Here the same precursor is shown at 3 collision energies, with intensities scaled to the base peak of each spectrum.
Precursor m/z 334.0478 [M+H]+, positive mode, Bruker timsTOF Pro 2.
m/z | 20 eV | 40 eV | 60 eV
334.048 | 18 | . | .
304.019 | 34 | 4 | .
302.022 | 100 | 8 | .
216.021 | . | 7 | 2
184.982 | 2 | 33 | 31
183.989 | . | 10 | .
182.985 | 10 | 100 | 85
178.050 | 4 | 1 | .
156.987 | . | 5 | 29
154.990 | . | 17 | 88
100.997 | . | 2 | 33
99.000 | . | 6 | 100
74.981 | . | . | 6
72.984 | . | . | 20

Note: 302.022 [C15H9ClNO4+] is the top peak at low CE, replaced by 99.000 [C5H4Cl+] once the energy is high.
Which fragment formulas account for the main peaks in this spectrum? 302.022 C15H9ClNO4+; 182.985 C8H4ClO3+; 154.990 C7H4ClO2+; 99.000 C5H4Cl+. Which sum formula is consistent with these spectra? C16H12ClNO5. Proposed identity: methyl 3-(7-chloro-1,3-dioxaindane-5-amido)benzoate. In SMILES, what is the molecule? COC(=O)c1cccc(NC(=O)c2cc(Cl)c3c(c2)OCO3)c1.
